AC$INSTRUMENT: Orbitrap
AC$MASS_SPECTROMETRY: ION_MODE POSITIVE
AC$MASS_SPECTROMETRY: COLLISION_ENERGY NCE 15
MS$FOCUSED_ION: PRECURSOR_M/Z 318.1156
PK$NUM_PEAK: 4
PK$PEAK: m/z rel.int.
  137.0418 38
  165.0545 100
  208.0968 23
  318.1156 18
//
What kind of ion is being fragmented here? [M+H]+. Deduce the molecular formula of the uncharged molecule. C17H19NO3S. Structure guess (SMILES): COc1cc(OC)cc(C(=O)NCCSc2ccccc2)c1.
